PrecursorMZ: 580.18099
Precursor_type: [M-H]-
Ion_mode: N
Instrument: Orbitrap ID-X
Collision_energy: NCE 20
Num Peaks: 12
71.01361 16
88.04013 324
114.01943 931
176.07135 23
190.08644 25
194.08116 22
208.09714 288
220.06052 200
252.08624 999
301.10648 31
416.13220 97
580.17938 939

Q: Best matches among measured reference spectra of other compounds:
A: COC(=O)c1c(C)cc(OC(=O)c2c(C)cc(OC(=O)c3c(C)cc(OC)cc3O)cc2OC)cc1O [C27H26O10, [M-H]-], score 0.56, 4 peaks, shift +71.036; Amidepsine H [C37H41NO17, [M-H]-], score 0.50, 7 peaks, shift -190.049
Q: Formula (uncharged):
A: C30H31NO11
Q: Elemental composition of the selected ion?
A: C30H30NO11-
Q: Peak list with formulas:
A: 301.10648 C17H17O5-, 252.08624 C12H14NO5-, 220.06052 C11H10NO4-, 208.09714 C11H14NO3-, 114.01943 C4H4NO3-, 88.04013 C3H6NO2-
Q: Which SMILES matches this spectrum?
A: COc1cc(C)c(C(=O)Oc2cc(C)c(C(=O)Oc3cc(C)c(C(=O)NC(C)C(=O)O)c(O)c3)c(OC)c2)c(OC)c1
Q: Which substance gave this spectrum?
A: Amidepsine E
